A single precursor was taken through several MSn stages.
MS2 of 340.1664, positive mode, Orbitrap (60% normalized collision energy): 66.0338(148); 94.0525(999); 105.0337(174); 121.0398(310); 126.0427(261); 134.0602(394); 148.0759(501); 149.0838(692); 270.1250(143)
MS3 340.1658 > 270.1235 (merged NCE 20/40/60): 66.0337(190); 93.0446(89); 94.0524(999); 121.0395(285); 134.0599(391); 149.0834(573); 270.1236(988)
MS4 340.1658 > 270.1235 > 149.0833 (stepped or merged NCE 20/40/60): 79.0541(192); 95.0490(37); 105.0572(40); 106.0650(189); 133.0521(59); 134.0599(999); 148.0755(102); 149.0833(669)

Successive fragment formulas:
C19H22N3O3+ -(C4H6O)-> C15H16N3O2+ -(C6H5N2O)-> C9H11NO+
Precursor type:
[M+H]+
Determine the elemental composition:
C19H21N3O3
Output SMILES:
COc1ccc2c(c1)CCN2C(=O)c1ccnc(NC(=O)C(C)C)c1
